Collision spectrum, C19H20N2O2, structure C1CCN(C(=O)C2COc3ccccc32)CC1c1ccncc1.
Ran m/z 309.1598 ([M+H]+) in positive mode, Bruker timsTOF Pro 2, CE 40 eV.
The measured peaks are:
m/z  Abund [%]  ion
91.055  17  C7H7+
117.058  6  C8H7N+
118.065  5  C8H8N+
119.050  22  C8H7O+
120.081  100  C8H10N+
129.071  4  C10H9+
130.066  19  C9H8N+
131.074  29  C9H9N+
134.097  5  C9H12N+
144.082  19  C10H10N+
146.097  77  C10H12N+
309.160  4  C19H21N2O2+
